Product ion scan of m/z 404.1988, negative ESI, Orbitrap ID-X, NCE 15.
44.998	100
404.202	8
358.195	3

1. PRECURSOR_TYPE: [M+HCOO]-
2. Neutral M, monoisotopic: 359.2009
3. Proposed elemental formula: C20H26FN3O2
4. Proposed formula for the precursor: C21H27FN3O4-
5. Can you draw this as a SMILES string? O=C(NCC1(c2ccc(F)cc2)CC1)NC1CCN(C(=O)C2CC2)CC1
